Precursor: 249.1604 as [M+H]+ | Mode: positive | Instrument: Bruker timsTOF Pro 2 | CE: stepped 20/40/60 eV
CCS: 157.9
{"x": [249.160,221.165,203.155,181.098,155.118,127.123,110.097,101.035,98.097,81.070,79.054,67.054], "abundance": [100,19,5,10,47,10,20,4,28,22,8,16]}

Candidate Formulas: C7H20N8S (-0.2 ppm), C14H20N2O2 (+2.6 ppm), C12H25O3P (-4.1 ppm); 7 CHNOPSFCl formulas within 10 ppm
Formula: C14H20N2O2
Smiles: O=C1CN(C(=O)C2CC=CC2)C2CCCCC2N1
